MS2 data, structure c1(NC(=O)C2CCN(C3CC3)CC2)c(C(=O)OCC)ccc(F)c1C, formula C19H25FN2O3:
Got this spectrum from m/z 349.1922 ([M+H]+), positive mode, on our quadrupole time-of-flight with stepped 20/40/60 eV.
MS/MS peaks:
Mass                  relative abundance
===========================================
349.193               48
303.151               2
152.107               100
134.097               7
124.112               18
119.073               3
118.066               2
106.066               2
96.081                5
94.066                3
82.066                5
80.050                3
Collision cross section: 183.9
